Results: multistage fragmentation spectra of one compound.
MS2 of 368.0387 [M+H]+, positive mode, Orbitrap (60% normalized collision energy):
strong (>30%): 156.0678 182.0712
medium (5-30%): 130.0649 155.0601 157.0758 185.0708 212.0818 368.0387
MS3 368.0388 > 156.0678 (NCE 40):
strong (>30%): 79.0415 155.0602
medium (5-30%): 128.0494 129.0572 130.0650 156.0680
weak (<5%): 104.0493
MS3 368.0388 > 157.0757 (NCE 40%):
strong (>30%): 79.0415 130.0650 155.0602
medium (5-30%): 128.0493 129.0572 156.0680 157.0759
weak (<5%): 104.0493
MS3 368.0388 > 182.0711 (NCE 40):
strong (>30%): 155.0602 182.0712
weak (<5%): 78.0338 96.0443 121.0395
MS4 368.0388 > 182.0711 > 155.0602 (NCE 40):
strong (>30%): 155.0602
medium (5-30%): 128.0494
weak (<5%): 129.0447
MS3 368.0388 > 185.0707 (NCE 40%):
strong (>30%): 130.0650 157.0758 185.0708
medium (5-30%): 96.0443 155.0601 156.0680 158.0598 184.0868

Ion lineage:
C18H15BrN3O+ -(C8H7BrNO)-> C10H8N2+
C18H15BrN3O+ -(C8H6BrNO)-> C10H9N2+
C18H15BrN3O+ -(C7H7BrO)-> C11H8N3+ -(CHN)-> C10H7N2+
C18H15BrN3O+ -(C7H6BrN)-> C11H9N2O+
{"formula": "C18H14BrN3O", "smiles": "O=C(NCc1ccccc1Br)c1ccc(-c2cccnc2)nc1", "name": "N-[(2-BROMOPHENYL)METHYL]-[2,3'-BIPYRIDINE]-5-CARBOXAMIDE"}
